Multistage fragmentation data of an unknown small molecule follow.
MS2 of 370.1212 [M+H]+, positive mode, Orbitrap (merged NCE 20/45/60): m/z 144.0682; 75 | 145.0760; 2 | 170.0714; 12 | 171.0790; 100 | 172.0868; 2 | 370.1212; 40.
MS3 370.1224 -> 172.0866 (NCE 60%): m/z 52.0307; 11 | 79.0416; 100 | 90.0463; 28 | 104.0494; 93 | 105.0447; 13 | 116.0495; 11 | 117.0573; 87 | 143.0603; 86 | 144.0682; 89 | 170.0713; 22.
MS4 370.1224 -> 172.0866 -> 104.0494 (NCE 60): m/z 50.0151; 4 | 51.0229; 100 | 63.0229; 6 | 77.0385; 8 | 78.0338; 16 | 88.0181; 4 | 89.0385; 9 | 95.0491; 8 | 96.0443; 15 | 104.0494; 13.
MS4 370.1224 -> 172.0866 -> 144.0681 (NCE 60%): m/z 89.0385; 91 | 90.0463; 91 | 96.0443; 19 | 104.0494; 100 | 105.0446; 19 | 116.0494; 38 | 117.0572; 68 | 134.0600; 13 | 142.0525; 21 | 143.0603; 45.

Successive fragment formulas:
C19H20N3O3S+ -(C9H10O3S)-> C10H10N3+ -(CH2N)-> C9H8N2+
Question: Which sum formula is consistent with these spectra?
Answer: C19H19N3O3S
Question: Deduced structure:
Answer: CCCOc1ccc(S(=O)(=O)Nc2cccc(-c3cccnc3)n2)cc1
